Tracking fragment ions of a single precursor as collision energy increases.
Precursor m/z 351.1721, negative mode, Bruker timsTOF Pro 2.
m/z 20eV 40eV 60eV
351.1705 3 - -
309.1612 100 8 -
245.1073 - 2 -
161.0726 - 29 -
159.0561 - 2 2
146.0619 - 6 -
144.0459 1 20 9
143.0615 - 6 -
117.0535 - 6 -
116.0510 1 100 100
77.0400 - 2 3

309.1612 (C19H21N2O2-) is most intense at low collision energy but is overtaken by 116.0510 (C8H6N-) at high collision energy.
- Precursor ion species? [M-H]-
- Key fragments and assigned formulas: 309.1612 C19H21N2O2-; 161.0726 C9H9N2O-; 144.0459 C9H6NO-; 116.0510 C8H6N-
- From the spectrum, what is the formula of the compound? C21H24N2O3
- Structure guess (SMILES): CCOCc1ccccc1CNC(=O)C1Cc2ccccc2N1C(C)=O
- What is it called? (2S)-1-acetyl-N-{[2-(ethoxymethyl)phenyl]methyl}-2,3-dihydro-1H-indole-2-carboxamide
